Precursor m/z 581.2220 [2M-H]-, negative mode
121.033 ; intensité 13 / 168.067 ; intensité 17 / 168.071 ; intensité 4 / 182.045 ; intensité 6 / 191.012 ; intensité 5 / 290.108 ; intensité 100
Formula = C12H21NO5S
Precursor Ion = C24H41N2O10S2-
Fragments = 168.067 C8H10NO3-; 121.033 C4H9O2S-
Smiles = CC(C)CS(=O)(=O)CCC(=O)N1CCCC1C(=O)O
Instrument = Bruker timsTOF Pro 2
Collision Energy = 20/40/60 eV combined
Ccs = 226.6
